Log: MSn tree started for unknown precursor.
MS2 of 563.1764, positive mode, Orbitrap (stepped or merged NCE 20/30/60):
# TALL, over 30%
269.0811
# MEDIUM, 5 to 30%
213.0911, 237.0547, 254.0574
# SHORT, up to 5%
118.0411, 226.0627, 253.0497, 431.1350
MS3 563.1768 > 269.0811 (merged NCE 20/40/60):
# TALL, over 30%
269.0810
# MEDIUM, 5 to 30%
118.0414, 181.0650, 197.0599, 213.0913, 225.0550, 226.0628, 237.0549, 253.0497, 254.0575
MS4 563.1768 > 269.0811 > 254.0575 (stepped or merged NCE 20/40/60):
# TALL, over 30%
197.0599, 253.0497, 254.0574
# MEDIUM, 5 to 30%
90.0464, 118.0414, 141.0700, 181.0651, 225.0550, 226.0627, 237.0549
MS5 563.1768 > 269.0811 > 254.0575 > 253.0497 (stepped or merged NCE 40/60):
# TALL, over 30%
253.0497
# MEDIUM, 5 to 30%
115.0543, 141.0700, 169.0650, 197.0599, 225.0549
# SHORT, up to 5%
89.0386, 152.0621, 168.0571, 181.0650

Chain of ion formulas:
C27H31O13+ -(C11H18O9)-> C16H13O4+ -(CH3)-> C15H10O4+ -(H)-> C15H9O4+
ADDUCT: [M+H]+
FORMULA: C27H30O13
CLASS: Phenylpropanoids and polyketides > Isoflavonoids > Isoflavonoid O-glycosides
NAME: 4'-Methoxy-7-[6-O-D-apio-beta-D-furanosyl-beta-D-glucopyranosyloxy]isoflavone
SMILES: COc1ccc(-c2coc3cc(OC4OC(COC5OCC(O)(CO)C5O)C(O)C(O)C4O)ccc3c2=O)cc1
